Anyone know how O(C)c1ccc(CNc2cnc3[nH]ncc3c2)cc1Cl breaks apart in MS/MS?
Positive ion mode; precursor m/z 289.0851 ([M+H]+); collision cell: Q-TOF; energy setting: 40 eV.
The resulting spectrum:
<peaks>
* 77.039; 101 C6H5+
* 93.045; 21
* 105.034; 147 C7H5O+
* 107.048; 171 C7H7O+
* 120.056; 28 C6H6N3+
* 134.059; 535 C8H8NO+
* 147.067; 92 C7H7N4+
* 155.026; 999 C8H8ClO+
</peaks>
CCS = 172.5
